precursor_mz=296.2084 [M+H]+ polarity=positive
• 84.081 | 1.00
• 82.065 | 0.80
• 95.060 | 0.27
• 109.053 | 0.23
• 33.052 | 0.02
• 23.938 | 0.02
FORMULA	C14H25N5O2
GROUPS	amide, methoxy, secondary amine, piperidine
SMILES	COCC(NC(=O)c1cn(C2CCNCC2)nn1)C(C)C
INSTRUMENT	Bruker timsTOF Pro 2
COLLISION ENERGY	60 eV
CCS	176.1
